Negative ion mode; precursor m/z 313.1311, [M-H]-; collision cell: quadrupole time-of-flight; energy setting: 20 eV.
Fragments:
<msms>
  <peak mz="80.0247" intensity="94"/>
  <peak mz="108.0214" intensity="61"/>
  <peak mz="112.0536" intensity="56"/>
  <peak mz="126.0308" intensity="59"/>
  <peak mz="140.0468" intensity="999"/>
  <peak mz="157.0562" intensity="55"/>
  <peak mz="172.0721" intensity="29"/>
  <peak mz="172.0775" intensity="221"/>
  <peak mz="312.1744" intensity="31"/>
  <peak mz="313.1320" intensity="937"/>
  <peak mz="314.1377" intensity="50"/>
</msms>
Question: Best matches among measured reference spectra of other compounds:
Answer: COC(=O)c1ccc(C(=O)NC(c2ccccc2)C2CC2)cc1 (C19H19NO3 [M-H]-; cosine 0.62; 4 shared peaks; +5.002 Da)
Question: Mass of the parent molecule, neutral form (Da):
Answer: 314.1379
Question: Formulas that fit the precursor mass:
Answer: C16H18N4O3 (+1.5 ppm), C12H24ClFN2O4 (-7.9 ppm), C11H16F2N8O (-10.0 ppm); 40 CHNOPSFCl formulas within 10 ppm
Question: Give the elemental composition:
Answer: C16H18N4O3
Question: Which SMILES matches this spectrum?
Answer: COC(=O)c1ncn(CC(=O)NC(c2ccccc2)C2CC2)n1
